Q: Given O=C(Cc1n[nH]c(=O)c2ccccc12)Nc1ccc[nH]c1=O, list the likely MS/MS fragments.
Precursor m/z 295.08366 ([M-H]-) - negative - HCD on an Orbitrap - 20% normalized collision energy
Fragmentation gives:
mz,intensity
109.04018,50
135.01939,11
159.05560,3
185.03490,100
295.08301,11
